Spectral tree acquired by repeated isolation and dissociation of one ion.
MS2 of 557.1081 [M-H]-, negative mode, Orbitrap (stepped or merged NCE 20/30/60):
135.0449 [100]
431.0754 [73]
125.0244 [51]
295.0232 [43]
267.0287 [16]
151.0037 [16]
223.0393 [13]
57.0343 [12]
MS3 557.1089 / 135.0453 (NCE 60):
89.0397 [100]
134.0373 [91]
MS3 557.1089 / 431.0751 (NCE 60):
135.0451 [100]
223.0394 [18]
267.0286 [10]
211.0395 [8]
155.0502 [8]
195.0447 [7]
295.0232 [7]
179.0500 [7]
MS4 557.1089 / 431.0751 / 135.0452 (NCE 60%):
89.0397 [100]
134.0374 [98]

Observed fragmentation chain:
C30H21O11-, minus C22H14O9 gives C8H7O2-
C30H21O11-, minus C6H6O3 gives C24H15O8-, minus C16H8O6 gives C8H7O2-
Formula: C30H22O11
Smiles: O=C1CC(c2ccc(O)cc2)Oc2c1c(O)cc(O)c2C1C(=O)c2c(O)cc(O)cc2OC1c1ccc(O)c(O)c1
